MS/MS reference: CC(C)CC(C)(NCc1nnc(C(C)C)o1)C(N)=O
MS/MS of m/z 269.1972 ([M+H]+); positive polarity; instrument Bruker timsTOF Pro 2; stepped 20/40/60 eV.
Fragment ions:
{100.1124, 58} [C6H14N+], {101.0713, 19} [C4H9N2O+], {112.1124, 21} [C7H14N+], {113.0714, 13} [C5H9N2O+], {129.1393, 5} [C7H17N2+], {137.1081, 13} [C8H13N2+], {157.1344, 11} [C8H17N2O+], {224.1765, 100} [C12H22N3O+]
CCS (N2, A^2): 167.4
